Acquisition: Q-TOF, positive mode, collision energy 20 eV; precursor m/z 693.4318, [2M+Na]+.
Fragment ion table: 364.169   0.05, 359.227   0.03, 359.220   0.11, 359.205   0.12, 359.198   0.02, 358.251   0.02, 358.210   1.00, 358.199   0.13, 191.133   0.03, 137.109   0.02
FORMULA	C18H29N3O3
FRAGMENTS	358.210 C18H29N3NaO3+
SMILES	CCn1nc(C)c(CN(C)C(=O)C2(C(=O)O)C(C)(C)C2(C)C)c1C
